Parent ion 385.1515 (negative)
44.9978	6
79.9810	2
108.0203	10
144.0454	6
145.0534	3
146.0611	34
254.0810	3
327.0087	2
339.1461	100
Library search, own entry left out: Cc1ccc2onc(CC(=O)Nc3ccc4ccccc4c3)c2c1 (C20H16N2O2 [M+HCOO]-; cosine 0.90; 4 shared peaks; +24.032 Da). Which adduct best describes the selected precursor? [M+HCOO]-. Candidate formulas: C18H20N4O3 (-0.7 ppm), C17H28Cl2F2 (-0.9 ppm), C9H22FN8O3P (-1.0 ppm), C10H22ClFN8O2 (-1.6 ppm), C15H21FN4O4 (-4.1 ppm); 25 CHNOPSFCl formulas within 5 ppm. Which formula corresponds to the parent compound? C18H20N4O3. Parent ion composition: C19H21N4O5-. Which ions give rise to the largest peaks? 339.1461 C18H19N4O3-, 146.0611 C9H8NO-, 144.0454 C9H6NO-, 108.0203 C4H2N3O-. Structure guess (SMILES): O=C1CCc2cc(C(=O)Nc3cnn(CC4CCCO4)c3)ccc2N1. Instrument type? Orbitrap ID-X. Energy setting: merged NCE 15/20/60.
